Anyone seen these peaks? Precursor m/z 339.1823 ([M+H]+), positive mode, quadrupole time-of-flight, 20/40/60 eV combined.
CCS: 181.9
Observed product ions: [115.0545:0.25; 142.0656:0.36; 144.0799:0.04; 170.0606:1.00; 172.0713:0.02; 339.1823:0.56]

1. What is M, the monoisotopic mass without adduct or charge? 338.1743
2. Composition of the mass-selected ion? C19H23N4O2+
3. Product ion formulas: 170.0606 C11H8NO+, 144.0799 C10H10N+, 142.0656 C10H8N+
4. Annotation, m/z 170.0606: C11H8NO+
5. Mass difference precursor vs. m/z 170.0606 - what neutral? C8H15N3O
6. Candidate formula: C19H22N4O2
7. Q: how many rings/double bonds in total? 11
8. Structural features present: amide; urea; benzene ring; pyridine; piperidine
9. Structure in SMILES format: Cc1ccc2cc(C(=O)N3CCCC(N4CCNC4=O)C3)ccc2n1
